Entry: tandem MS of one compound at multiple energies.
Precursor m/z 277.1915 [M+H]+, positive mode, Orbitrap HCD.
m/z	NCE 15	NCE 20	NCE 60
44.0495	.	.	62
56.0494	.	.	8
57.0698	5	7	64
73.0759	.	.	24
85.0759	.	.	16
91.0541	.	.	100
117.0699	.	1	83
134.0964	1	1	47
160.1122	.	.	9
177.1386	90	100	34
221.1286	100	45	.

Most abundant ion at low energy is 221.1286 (C12H17N2O2+); at high energy it is 91.0541 (C7H7+).
Q: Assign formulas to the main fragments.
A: 221.1286 C12H17N2O2+; 177.1386 C11H17N2+; 134.0964 C9H12N+; 117.0699 C9H9+; 91.0541 C7H7+; 85.0759 C4H9N2+; 73.0759 C3H9N2+; 57.0698 C4H9+
Q: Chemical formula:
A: C16H24N2O2
Q: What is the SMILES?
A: CC(C)(C)OC(=O)N1CCNC(Cc2ccccc2)C1
Q: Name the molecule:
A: 1-BOC-3-BENZYLPIPERAZINE
